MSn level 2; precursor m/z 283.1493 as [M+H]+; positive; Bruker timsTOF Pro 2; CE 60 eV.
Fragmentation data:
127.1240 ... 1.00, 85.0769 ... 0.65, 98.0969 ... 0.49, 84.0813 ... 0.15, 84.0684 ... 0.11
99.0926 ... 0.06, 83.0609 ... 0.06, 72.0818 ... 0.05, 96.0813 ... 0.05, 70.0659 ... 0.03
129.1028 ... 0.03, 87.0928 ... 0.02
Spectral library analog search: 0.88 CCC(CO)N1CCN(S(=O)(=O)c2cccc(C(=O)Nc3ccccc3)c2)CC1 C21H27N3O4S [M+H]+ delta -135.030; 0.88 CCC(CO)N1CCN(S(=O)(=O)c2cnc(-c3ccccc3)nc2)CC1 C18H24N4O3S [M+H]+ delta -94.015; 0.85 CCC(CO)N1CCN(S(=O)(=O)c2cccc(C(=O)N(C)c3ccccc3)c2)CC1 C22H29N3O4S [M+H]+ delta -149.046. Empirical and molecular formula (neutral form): C11H23FN2O3S. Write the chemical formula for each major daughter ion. 127.1240 C7H15N2+, 98.0969 C6H12N+, 85.0769 C4H9N2+, 84.0813 C5H10N+, 84.0684 C4H8N2+. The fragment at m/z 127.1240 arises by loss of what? C4H9FO3S. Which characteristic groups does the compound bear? alcohol, tertiary amine, sulfonamide, piperazine. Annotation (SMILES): CCC(CO)N1CCN(S(=O)(=O)CCCF)CC1. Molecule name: 2-[4-(3-fluoropropanesulfonyl)piperazin-1-yl]butan-1-ol.
